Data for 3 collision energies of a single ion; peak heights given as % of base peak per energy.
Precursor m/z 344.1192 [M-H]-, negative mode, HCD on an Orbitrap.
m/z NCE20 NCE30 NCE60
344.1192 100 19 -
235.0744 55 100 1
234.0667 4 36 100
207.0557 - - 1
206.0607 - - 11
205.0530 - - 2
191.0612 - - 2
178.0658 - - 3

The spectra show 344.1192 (C21H15FN3O-) as the strongest signal at low energy, with 234.0667 (C14H8N3O-) taking its place at high energy.
Fragment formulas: 235.0744 C14H9N3O-, 234.0667 C14H8N3O-. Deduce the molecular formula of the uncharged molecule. C21H16FN3O. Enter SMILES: c1cc(-c2cn[nH]c2-c2cccc(OCc3ccc(F)cc3)c2)ccn1. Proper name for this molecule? LolCDE-IN-1.
